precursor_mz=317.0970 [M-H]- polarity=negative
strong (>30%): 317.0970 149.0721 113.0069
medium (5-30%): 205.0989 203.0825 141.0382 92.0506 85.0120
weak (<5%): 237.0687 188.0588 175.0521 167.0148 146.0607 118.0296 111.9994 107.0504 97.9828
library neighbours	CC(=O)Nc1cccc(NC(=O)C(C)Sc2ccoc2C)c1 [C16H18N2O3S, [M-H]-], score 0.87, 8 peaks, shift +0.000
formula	C16H18N2O3S
fragments	149.0721 C8H9N2O-; 141.0382 C7H9OS-; 113.0069 C5H5OS-
smiles	CNC(=O)c1cccc(NC(=O)C(C)Sc2ccoc2C)c1
instrument	Bruker timsTOF Pro 2
collision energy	stepped 20/40/60 eV
ccs	177.3
